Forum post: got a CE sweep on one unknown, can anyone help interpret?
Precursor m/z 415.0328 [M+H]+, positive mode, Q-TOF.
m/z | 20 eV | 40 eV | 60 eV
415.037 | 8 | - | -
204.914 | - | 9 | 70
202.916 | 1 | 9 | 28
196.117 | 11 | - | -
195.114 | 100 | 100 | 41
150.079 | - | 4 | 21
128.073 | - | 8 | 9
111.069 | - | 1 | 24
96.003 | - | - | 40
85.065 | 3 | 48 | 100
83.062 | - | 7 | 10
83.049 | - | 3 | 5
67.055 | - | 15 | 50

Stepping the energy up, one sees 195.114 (C10H15N2O2+) lose its lead to 85.065 (C5H9O+).
Question: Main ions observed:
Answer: 202.916 C6H4BrOS+; 195.114 C10H15N2O2+; 150.079 C8H10N2O+; 96.003 C5H4S+; 85.065 C5H9O+; 67.055 C5H7+
Question: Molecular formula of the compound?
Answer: C16H19BrN2O4S
Question: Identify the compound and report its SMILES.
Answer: CC(C)(c1noc(C2CCOCC2)n1)S(=O)(=O)c1ccc(Br)cc1
